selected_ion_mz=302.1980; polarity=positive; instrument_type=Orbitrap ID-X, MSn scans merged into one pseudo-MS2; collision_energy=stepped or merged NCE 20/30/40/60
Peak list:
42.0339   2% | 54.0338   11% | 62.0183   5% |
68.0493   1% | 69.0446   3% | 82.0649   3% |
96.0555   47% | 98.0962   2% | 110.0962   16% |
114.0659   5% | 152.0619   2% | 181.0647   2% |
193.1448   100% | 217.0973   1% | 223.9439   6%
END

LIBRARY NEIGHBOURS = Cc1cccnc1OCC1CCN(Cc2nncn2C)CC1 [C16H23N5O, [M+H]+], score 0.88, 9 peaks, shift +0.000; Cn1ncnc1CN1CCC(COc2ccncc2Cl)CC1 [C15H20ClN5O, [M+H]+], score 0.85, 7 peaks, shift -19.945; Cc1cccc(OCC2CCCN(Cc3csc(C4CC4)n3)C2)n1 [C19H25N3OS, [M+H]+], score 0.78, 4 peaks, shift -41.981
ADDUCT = [M+H]+
NEUTRAL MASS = 301.1903
FORMULA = C16H23N5O
FRAGMENTS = 193.1448 C10H17N4+, 110.0962 C7H12N+, 96.0555 C4H6N3+
SMILES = Cc1cc(OCC2CCN(Cc3ncnn3C)CC2)ccn1
